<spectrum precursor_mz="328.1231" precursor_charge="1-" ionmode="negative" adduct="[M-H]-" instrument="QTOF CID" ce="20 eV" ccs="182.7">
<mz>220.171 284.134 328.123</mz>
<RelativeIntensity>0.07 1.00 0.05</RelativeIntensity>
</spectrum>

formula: C15H23NO5S
fragments: 284.134 C14H22NO3S-; 220.171 C14H22NO-
neutral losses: CO2 (carbon dioxide) to 284.134
name: 2-{[(1,1-dioxo-1lambda6-thian-4-yl)methyl]carbamoyl}spiro[3.3]heptane-2-carboxylic acid
smiles: O=C(O)C1(C(=O)NCC2CCS(=O)(=O)CC2)CC2(CCC2)C1
